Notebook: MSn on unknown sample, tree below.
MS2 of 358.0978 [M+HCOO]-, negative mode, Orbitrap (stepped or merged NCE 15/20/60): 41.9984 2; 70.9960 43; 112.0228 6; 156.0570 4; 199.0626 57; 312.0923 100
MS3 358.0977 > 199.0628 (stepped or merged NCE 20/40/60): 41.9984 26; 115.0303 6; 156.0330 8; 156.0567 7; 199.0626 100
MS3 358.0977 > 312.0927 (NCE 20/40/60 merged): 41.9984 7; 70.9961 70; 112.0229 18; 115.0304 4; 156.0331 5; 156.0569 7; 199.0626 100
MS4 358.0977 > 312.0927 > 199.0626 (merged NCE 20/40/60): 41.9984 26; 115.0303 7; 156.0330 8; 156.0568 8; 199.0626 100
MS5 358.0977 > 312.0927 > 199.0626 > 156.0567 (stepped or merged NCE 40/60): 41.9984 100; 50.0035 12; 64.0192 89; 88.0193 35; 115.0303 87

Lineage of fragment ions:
C16H16N5O3S- -(C6H9NO2S)-> C10H7N4O-
C16H16N5O3S- -(CH2O2)-> C15H14N5OS- -(C5H7NS)-> C10H7N4O- -(CHNO)-> C9H6N3-
Formula	C15H15N5OS
Smiles	Cc1nc(-c2cccc(NC(=O)c3sc(C)nc3C)c2)n[nH]1
